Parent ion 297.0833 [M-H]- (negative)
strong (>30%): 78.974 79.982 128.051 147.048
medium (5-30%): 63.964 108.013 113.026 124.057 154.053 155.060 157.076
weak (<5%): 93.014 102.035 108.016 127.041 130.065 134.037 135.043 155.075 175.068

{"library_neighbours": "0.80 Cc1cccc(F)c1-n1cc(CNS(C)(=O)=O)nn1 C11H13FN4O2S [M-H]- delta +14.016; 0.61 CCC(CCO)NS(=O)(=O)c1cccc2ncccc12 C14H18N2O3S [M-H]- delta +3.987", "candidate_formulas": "C13H19N2O2PS (+0.3 ppm), C12H15FN4O2S (+2.0 ppm), C11H17ClF2N2O3 (+3.4 ppm), C16H20Cl2O (+4.9 ppm), C13H16FN2O3P (+7.8 ppm); 42 CHNOPSFCl formulas within 10 ppm", "formula": "C12H15FN4O2S", "smiles": "CCS(=O)(=O)NCc1cn(-c2c(C)cccc2F)nn1", "instrument": "Bruker timsTOF Pro 2", "collision_energy": "60 eV", "ccs": "170.9"}
